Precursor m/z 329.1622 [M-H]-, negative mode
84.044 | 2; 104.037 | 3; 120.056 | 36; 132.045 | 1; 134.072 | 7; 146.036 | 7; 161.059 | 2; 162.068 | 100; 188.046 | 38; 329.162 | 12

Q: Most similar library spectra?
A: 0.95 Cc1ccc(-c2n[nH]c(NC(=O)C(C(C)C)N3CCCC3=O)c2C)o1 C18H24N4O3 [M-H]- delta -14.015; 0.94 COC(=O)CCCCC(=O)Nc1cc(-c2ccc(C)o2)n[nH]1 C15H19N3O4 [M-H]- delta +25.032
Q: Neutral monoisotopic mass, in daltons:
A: 330.1692
Q: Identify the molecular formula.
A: C17H22N4O3
Q: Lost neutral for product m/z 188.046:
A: C8H15NO
Q: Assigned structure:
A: c1cc(-c2cc(NC(=O)C(C(C)C)N3CCCC3=O)[nH]n2)oc1C
Q: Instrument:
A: Bruker timsTOF Pro 2
Q: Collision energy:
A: 40 eV
Q: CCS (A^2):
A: 199.3
